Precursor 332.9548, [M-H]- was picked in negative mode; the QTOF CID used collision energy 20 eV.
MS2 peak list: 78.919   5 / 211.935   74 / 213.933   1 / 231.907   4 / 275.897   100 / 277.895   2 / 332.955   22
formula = C10H11BrN2O4S
smiles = O=C(O)c1cc(Br)cc(NS(=O)(=O)N2CCC2)c1
